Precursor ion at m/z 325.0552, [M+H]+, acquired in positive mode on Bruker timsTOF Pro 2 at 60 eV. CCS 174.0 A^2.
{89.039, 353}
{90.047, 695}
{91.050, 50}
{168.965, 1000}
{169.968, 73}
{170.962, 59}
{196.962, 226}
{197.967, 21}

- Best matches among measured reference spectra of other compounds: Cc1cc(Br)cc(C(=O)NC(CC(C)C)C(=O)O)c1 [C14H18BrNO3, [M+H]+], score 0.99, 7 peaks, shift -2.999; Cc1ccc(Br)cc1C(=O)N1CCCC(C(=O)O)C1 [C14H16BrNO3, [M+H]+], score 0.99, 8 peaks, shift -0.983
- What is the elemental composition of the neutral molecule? C14H17BrN2O2
- Note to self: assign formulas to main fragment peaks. 196.962 C8H6BrO+, 168.965 C7H6Br+, 90.047 C7H6+, 89.039 C7H5+
- Deduced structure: Cc1cc(Br)cc(C(=O)NC2CCC(=O)N(C)C2)c1
